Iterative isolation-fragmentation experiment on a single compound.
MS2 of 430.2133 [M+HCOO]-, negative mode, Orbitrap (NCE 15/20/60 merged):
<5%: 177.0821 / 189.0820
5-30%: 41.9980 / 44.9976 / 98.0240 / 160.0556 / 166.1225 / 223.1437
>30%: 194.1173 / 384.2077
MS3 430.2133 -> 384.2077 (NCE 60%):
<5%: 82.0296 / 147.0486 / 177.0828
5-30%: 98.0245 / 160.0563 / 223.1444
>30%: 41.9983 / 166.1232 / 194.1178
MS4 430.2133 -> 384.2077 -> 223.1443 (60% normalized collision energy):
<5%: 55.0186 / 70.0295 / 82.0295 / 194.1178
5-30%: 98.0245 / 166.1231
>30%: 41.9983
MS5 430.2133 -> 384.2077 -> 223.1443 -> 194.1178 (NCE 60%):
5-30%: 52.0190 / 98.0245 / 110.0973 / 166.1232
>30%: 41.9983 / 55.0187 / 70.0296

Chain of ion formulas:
C23H29FN3O4- -(CH2O2)-> C22H27FN3O2- -(C10H8FN)-> C12H19N2O2- -(CH3N)-> C11H16NO2-
Question: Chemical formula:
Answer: C22H28FN3O2
Question: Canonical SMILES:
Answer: O=C(NC1CCCCCC1)C1CC(=O)N(CCc2c[nH]c3ccc(F)cc23)C1
